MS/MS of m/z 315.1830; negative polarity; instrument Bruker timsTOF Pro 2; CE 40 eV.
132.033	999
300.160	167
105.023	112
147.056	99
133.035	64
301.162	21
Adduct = [M-H]-
Neutral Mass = 316.1899
Candidate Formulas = C17H24N4O2 (+1.1 ppm), C12H25ClN8 (+3.8 ppm), C13H20N10 (+9.6 ppm), C17H29FO2S (+9.6 ppm); 19 CHNOPSFCl formulas within 10 ppm
Formula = C17H24N4O2
Neutral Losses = CH3 (a methyl radical) to 300.160
Smiles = CCN1CCCC(CNC(=O)c2n[nH]c3c(OC)cccc23)C1
